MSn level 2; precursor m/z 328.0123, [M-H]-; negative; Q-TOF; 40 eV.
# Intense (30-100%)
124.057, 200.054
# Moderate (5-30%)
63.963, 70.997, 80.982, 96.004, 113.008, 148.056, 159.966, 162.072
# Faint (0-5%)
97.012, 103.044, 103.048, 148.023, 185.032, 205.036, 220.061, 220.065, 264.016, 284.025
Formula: C13H12FNO4S2
Enter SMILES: Cc1ccc(NS(=O)(=O)c2cc(C)c(C(=O)O)s2)c(F)c1
